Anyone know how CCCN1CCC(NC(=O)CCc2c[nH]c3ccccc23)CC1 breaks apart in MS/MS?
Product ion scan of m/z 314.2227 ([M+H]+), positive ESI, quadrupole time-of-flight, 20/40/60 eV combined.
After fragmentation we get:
mass	rel. int.
314.223	1.000
130.065	0.697
126.128	0.477
84.081	0.063
126.091	0.038
98.096	0.033
255.149	0.031
103.054	0.030
143.155	0.030
72.081	0.023
124.113	0.023
77.039	0.020
Ion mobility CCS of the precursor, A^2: 171.5
